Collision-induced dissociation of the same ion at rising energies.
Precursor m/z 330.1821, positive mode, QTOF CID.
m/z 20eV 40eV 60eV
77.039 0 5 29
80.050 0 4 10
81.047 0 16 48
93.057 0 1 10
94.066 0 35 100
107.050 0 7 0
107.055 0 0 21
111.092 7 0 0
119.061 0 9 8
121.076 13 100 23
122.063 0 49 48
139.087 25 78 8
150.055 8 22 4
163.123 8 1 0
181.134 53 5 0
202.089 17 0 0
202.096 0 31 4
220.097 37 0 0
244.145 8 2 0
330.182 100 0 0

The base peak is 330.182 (C18H24N3O3+) when the collision energy is low and 94.066 (C6H8N+) when it is high.
adduct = [M+H]+
fragments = 220.097 C12H14NO3+; 202.089 C12H12NO2+; 181.134 C10H17N2O+; 150.055 C8H8NO2+; 139.087 C7H11N2O+; 121.076 C7H9N2+; 94.066 C6H8N+; 81.047 C4H5N2+
formula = C18H23N3O3
smiles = c1(O)ccc(C)cc1NC(=O)C1CCOC1c1cnn(C(C)C)c1
